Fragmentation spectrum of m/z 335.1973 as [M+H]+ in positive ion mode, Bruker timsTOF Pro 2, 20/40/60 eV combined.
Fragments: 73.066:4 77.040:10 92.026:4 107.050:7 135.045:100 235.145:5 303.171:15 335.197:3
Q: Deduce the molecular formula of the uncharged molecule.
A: C18H26N2O4
Q: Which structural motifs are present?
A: amide; methoxy; benzene ring
Q: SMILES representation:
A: COc1ccc(C(=O)N2CCCN(C(=O)C(C)(C)OC)CC2)cc1
Q: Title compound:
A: 2-methoxy-1-[4-(4-methoxybenzoyl)-1,4-diazepan-1-yl]-2-methylpropan-1-one
